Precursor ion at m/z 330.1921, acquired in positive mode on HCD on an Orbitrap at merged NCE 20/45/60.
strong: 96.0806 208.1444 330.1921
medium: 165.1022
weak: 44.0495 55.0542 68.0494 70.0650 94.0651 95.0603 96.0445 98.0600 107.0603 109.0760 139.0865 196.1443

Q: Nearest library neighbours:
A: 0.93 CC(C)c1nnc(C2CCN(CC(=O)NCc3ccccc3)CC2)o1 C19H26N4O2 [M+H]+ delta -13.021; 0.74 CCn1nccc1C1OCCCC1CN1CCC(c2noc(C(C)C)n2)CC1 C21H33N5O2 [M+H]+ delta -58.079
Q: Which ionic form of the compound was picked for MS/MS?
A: [M+H]+
Q: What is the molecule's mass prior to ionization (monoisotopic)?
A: 329.1852
Q: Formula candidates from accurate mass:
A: C17H23N5O2 (-1.1 ppm), C12H24ClN9 (+1.5 ppm), C14H29F2NO3S (+3.7 ppm); 13 CHNOPSFCl formulas within 5 ppm
Q: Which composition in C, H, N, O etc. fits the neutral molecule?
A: C17H23N5O2
Q: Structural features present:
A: amide, tertiary amine, pyridine, piperidine
Q: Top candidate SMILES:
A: C(C(=O)Nc1cccnc1)N1CCC(c2nnc(C(C)C)o2)CC1
